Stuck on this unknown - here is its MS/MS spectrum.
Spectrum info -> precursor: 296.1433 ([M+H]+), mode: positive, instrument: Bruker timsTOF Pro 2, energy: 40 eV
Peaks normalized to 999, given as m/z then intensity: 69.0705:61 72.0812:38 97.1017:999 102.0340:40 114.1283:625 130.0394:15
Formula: C14H21N3O2S
Name: N-(1-amino-2,4-dimethylpentan-2-yl)-4-cyanobenzene-1-sulfonamide
Smiles: CC(C)CC(C)(CN)NS(=O)(=O)c1ccc(C#N)cc1
